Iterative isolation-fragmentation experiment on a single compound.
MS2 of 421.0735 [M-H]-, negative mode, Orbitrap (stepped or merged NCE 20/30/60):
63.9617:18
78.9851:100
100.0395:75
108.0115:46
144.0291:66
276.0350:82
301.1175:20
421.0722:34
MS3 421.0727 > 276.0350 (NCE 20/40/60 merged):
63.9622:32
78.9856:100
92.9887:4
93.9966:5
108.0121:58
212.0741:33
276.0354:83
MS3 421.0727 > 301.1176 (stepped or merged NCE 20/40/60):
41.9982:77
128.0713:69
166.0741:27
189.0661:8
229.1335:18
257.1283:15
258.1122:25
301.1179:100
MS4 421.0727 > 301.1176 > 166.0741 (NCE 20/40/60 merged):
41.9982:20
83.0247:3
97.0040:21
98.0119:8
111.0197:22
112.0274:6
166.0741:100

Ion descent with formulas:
C15H21N2O8S2- -(C2H11NO4S)-> C13H10NO4S-
Question: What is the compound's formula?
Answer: C15H22N2O8S2
Question: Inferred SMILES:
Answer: Cc1ccc(S(=O)(=O)NC(CCC(=O)O)C(=O)O)c(C)c1N(C)S(C)(=O)=O
